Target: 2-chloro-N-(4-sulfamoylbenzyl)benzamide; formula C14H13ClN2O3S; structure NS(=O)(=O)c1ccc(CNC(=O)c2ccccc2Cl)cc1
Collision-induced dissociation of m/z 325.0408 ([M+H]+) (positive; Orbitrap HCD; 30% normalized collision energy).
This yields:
dominant, > 30 %: m/z 260.0471, 244.0523 [C14H11ClNO+], 138.9944 [C7H4ClO+], 106.0649 [C7H8N+]
intermediate, 5–30 %: m/z 170.0270 [C7H8NO2S+], 107.0490 [C7H7O+]
minor, ≤ 5 %: m/z 138.0103 [C7H5ClN+], 89.0384 [C7H5+]
